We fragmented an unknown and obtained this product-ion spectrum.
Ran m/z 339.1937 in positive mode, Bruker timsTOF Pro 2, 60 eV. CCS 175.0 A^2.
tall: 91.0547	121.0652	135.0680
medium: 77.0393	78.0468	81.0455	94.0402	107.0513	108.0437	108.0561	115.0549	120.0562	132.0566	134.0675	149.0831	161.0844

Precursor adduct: [M+H]+
Neutral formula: C18H22N6O
Suggested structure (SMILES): COc1ccc(CC2CCCCN2c2ncnc3c2nnn3C)cc1
Compound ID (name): 2-[(4-methoxyphenyl)methyl]-1-{3-methyl-3H-[1,2,3]triazolo[4,5-d]pyrimidin-7-yl}piperidine
